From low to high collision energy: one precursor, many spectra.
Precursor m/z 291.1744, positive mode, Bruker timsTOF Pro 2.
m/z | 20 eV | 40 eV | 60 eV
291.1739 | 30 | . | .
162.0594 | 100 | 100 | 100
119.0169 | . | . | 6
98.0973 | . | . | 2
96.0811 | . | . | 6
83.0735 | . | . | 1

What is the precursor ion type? [M+H]+
Annotated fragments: 162.0594 C6H12NO2S+
Q: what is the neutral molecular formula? C13H26N2O3S
2D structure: CC(C)N(C(=O)CN(C)C1CCS(=O)(=O)C1)C(C)C
Which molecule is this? 2-[(1,1-dioxo-1lambda6-thiolan-3-yl)(methyl)amino]-N,N-bis(propan-2-yl)acetamide
